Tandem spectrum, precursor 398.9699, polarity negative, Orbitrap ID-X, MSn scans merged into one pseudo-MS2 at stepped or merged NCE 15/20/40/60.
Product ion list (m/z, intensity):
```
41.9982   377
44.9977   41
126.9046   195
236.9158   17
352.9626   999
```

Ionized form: [M+HCOO]-
Which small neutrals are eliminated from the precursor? CH2O2 (formic acid from the adduct) to 352.9626
What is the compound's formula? C9H11IN2O5
Predicted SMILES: O=c1[nH]c(=O)n(C2CC(O)C(CO)O2)cc1I
Known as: idoxuridine
